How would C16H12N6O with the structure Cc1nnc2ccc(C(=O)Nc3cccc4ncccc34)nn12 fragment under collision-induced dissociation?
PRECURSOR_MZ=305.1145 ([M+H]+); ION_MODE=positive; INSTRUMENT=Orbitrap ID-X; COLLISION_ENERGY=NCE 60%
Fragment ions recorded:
Abundant (>30%) | 171.0553
Less abundant (5-30%) | 143.0602 / 135.0663 / 146.0599 / 128.0493
Low abundance (<5%) | 134.0599 / 181.0762 / 144.0680 / 156.0681 / 207.0793
